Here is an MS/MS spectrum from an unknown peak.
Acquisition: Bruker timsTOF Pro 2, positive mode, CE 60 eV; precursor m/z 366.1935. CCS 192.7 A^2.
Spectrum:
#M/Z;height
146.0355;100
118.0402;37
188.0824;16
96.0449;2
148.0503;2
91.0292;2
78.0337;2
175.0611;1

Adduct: [M+H]+
Precursor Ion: C20H24N5O2+
Fragments: 188.0824 C10H10N3O+; 146.0355 C7H4N3O+; 118.0402 C6H4N3+
Formula: C20H23N5O2
Smiles: CC(C)n1ncc2cc(C(=O)N3CCC(Oc4ccccn4)CC3)cnc21
